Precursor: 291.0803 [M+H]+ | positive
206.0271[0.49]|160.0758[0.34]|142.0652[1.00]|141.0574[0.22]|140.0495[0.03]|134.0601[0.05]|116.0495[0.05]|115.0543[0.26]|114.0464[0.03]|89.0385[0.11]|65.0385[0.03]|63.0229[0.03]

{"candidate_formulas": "C22H10O (-0.5 ppm), C9H17F3N2OS2 (-1.4 ppm), C14H14N2O3S (+1.8 ppm), C17H10F4 (+4.0 ppm); 29 CHNOPSFCl formulas within 5 ppm", "formula": "C14H14N2O3S", "smiles": "O=C(NS(=O)(=O)Cc1cccc2cccnc12)C1CC1", "instrument": "Orbitrap ID-X, MSn scans merged into one pseudo-MS2", "collision_energy": "NCE 15/20/40/60 merged"}
